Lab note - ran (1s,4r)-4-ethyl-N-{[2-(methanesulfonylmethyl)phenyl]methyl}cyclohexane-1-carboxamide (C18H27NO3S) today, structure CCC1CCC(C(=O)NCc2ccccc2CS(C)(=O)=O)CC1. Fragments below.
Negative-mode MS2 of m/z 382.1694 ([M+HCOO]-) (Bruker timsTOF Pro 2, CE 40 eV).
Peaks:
63.961;4,
78.985;100,
116.050;14,
154.124;29,
256.163;4,
256.171;17
Ion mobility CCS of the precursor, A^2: 206.2
